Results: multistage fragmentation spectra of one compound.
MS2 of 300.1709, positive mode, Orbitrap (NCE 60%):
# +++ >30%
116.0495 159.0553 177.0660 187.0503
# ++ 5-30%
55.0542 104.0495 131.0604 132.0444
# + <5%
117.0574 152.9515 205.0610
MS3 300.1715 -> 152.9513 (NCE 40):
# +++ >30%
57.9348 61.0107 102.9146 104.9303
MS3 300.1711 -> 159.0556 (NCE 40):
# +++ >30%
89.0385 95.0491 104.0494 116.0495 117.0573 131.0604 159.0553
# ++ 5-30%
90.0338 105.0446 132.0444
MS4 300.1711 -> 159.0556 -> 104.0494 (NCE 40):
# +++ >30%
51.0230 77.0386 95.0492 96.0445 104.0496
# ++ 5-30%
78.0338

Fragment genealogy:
C17H22N3O2+ -(C8H15NO)-> C9H7N2O+ -(C2HNO)-> C7H6N+
adduct	[M+H]+
formula	C17H21N3O2
smiles	c1cc(C(=O)N2CCCC(C)CC2)cc(-n2cc[nH]c2=O)c1
